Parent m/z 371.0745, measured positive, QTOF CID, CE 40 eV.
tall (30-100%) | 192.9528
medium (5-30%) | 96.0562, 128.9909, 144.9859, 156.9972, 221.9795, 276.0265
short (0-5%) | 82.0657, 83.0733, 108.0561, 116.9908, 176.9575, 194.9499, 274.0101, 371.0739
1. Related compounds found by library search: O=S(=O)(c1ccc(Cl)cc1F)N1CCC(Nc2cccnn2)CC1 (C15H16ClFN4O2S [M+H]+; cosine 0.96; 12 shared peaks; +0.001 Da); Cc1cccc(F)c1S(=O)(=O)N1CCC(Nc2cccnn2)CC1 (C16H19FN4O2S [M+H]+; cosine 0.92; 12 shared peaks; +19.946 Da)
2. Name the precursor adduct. [M+H]+
3. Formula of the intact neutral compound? C15H16ClFN4O2S
4. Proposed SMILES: O=S(=O)(c1ccc(F)cc1Cl)N1CCC(Nc2cccnn2)CC1
